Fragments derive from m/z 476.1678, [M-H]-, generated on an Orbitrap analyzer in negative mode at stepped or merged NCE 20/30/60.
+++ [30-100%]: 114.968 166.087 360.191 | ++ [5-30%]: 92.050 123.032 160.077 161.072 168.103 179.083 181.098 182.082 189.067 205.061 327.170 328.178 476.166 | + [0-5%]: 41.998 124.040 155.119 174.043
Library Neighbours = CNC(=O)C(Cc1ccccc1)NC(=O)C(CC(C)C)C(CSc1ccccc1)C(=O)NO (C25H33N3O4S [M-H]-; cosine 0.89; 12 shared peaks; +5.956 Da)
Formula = C23H31N3O4S2
Fragments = 360.191 C19H26N3O4-; 327.170 C19H23N2O3-; 189.067 C10H9N2O2-; 166.087 C9H12NO2-; 161.072 C9H9N2O-; 160.077 C10H10NO-; 114.968 C4H3S2-; 92.050 C6H6N-
Name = batimastat
Smiles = CNC(=O)C(Cc1ccccc1)NC(=O)C(CC(C)C)C(CSc1cccs1)C(=O)NO
